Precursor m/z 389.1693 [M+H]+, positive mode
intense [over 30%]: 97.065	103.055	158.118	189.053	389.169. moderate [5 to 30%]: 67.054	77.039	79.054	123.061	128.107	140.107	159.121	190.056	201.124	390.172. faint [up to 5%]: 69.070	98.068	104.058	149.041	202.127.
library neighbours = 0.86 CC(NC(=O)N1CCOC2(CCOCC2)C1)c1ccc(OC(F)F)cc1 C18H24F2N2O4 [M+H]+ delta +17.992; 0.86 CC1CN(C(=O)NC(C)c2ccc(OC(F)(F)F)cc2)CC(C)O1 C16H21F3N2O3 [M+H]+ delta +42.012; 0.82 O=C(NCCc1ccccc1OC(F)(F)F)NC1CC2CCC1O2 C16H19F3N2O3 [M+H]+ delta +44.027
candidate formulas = C18H23F3N2O4 (+2.7 ppm), C16H20N8O4 (+3.3 ppm), C26H22F2O (-4.8 ppm), C16H23ClF2N6O (+7.8 ppm); 109 CHNOPSFCl formulas within 10 ppm
formula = C18H23F3N2O4
fragments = 201.124 C9H17N2O3+, 189.053 C9H8F3O+, 158.118 C8H16NO2+, 140.107 C8H14NO+, 103.055 C8H7+, 97.065 C6H9O+, 79.054 C6H7+, 77.039 C6H5+
rdbe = 7
smiles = CC(NC(=O)N1CCOC2(CCOCC2)C1)c1ccc(OC(F)(F)F)cc1
name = N-[(1S)-1-[4-(trifluoromethoxy)phenyl]ethyl]-1,9-dioxa-4-azaspiro[5.5]undecane-4-carboxamide
instrument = Bruker timsTOF Pro 2
collision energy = 20/40/60 eV combined
ccs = 191.6
